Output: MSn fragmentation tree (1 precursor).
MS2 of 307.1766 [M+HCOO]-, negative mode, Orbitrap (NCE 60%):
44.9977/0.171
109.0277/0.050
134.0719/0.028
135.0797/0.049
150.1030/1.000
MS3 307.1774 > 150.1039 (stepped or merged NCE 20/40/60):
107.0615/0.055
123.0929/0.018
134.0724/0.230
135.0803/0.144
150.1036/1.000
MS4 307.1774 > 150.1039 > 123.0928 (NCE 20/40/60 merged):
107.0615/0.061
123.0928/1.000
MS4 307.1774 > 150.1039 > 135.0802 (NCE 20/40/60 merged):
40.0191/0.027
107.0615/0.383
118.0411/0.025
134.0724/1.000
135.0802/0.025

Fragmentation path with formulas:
C15H23N4O3- -(C7H11NO3)-> C8H12N3- -(CHN)-> C7H11N2-
C15H23N4O3- -(C7H11NO3)-> C8H12N3- -(CH3)-> C7H9N3-
Candidate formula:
C14H22N4O
Can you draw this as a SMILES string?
CC1CC(NC(=O)Nc2cnc(C(C)(C)C)nc2)C1
